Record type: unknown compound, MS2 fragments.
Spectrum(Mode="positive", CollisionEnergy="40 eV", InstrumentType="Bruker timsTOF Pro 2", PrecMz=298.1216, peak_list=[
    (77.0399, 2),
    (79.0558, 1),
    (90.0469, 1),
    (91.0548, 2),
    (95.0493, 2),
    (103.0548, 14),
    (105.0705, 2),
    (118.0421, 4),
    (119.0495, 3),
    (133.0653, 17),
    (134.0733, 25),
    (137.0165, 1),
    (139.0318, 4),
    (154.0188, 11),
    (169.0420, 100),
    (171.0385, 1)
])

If [M+H]+ is correct, the neutral compound is 298.1216 - 1.0073 = 297.1143 Da.
formula_candidates=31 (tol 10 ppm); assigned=C15H20ClNO3; error=+3.9 ppm; rdbe=6
Interpreting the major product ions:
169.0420 C9H10ClO+, loss of C6H11NO2
154.0188 C8H7ClO+, loss of C7H14NO2
139.0318 C8H8Cl+, loss of C7H13NO3
133.0653 C9H9O+, loss of C6H12ClNO2
103.0548 C8H7+, loss of C7H14ClNO3
Q: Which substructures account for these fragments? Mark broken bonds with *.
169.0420 *CCc1ccc(OC)cc1Cl
154.0188 *Cc1ccc(OC)cc1Cl
139.0318 *CCc1ccc(*)cc1Cl
133.0653 *CCc1ccc(OC)cc1*
Answer: C15H20ClNO3, COc1ccc(CCNC(=O)C2(O)CCCC2)c(Cl)c1
